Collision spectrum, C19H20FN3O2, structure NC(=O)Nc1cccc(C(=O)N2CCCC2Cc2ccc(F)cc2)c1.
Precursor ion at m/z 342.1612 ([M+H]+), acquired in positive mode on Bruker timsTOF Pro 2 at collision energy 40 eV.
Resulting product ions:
325.135 49 C19H18FN2O2+
163.051 270 C8H7N2O2+
153.047 28
146.024 999 C8H4NO2+
135.057 51
121.029 26
118.029 86 C7H4NO+
109.045 142 C7H6F+
90.034 45 C6H4N+
Ion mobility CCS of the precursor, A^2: 178.1
